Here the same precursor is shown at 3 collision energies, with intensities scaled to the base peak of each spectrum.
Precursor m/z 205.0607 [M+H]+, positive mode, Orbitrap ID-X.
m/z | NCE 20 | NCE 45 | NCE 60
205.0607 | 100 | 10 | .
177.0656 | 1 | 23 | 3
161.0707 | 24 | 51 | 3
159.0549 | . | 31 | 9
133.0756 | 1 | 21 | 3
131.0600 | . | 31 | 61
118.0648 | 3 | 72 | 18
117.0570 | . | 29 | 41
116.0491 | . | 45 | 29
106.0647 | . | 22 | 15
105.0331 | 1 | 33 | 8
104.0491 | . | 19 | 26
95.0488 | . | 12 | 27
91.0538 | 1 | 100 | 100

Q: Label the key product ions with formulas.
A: 177.0656 C9H9N2O2+; 161.0707 C9H9N2O+; 159.0549 C9H7N2O+; 133.0756 C8H9N2+; 131.0600 C8H7N2+; 105.0331 C7H5O+; 95.0488 C6H7O+
Q: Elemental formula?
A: C10H8N2O3
Q: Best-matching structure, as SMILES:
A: c1cc(-n2cc[nH]c2=O)ccc1C(=O)O
Q: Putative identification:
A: 4-(2-oxo-2,3-dihydro-1H-imidazol-1-yl)benzoic acid
